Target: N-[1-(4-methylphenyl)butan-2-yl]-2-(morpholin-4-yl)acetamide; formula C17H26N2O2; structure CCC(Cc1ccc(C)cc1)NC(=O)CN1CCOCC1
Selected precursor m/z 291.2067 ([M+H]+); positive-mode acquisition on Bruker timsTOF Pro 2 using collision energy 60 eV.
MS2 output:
[70.0664] 0.047; [72.0820] 0.034; [77.0396] 0.062; [79.0549] 0.055; [100.0766] 1.000; [103.0553] 0.054; [105.0710] 0.332
CCS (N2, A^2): 169.1
